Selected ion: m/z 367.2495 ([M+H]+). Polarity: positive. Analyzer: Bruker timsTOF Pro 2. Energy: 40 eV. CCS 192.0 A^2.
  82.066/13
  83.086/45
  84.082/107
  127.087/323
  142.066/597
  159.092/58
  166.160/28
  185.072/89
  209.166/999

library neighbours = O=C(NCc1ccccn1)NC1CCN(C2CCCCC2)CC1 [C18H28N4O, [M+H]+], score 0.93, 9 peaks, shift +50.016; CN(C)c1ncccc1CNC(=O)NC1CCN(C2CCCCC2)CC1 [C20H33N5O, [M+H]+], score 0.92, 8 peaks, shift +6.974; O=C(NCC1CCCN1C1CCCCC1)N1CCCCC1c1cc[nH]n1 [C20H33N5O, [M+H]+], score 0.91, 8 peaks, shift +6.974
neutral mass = 366.2420
formula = C22H30N4O
diagnostic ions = 84.082 = tetrahydropyridinium (piperidine type)
rdbe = 10
smiles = C1CC(NC(=O)NCc2cccc3cccnc23)CCN1C1CCCCC1
